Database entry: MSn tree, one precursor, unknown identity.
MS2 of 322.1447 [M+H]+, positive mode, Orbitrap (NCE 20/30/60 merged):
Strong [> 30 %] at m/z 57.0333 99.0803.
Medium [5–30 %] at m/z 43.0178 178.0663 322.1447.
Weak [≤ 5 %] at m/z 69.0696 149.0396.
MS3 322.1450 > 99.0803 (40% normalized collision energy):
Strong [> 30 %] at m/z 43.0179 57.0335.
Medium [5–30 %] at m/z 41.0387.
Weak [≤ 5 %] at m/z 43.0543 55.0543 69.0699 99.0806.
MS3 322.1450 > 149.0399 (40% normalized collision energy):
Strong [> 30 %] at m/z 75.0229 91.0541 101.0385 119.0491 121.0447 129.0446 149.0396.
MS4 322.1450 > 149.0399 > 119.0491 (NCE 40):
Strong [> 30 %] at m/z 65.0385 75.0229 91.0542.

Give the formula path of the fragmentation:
C17H21FNO4+ -(C11H10FNO3)-> C6H11O+
C17H21FNO4+ -(C8H15NO3)-> C9H6FO+
Neutral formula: C17H20FNO4
Enter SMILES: CC1(C(=O)N2CCc3cc(F)c(C(=O)O)cc3C2)CCCOC1
